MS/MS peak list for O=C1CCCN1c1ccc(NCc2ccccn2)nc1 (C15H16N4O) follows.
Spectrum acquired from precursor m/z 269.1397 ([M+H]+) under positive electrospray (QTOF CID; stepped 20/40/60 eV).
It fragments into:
-----
- 269.1403;1.000 = C15H17N4O+
- 122.0715;0.914 = C6H8N3+
- 177.0900;0.358 = C9H11N3O+
- 92.0496;0.065 = C6H6N+
- 95.0606;0.062 = C5H7N2+
- 93.0451;0.040 = C5H5N2+
- 94.0530;0.037 = C5H6N2+
- 93.0570;0.034 = C6H7N+
- 149.0944;0.034
- 251.1296;0.030 = C15H15N4+
- 105.0449;0.029 = C6H5N2+
- 190.0973;0.027 = C10H12N3O+
-----
Ion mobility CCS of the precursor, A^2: 161.9
